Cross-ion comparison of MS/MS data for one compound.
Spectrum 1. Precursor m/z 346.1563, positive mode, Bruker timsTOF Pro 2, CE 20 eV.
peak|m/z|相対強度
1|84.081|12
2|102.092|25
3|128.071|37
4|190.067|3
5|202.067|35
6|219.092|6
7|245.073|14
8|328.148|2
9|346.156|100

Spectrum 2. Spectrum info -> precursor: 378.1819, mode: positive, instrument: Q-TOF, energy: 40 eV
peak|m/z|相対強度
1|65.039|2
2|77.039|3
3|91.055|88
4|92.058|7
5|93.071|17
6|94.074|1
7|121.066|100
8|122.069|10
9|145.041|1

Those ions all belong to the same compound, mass 377.1752 from 346.1563 as [M+H-CH3OH]+; 377.1746 from 378.1819 as [M+H]+.
Q: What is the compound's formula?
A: C22H23N3O3
Q: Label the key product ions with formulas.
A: from the [M+H]+ precursor, 121.066 C8H9O+; 93.071 C7H9+; 91.055 C7H7+
Q: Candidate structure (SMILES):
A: COc1ccccc1Cn1cnc2cc(C(=O)N3CC4C(CO)C4C3)ccc21
